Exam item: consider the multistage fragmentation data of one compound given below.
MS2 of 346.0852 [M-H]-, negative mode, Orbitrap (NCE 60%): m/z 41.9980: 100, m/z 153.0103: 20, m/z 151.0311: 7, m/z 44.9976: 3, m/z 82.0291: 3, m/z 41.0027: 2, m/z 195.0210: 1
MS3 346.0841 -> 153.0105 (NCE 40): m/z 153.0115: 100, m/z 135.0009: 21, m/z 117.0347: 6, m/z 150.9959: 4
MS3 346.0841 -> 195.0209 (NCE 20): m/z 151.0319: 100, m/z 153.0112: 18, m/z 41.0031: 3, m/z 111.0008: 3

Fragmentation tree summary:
C18H17ClNO4- -(C10H11NO3)-> C8H6ClO-
C18H17ClNO4- -(C8H9NO2)-> C10H8ClO2-
Anyone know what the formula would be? C18H18ClNO4. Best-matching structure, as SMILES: C(=O)(NCC(CC(=O)O)c1ccc(Cl)cc1)OCc1ccccc1.
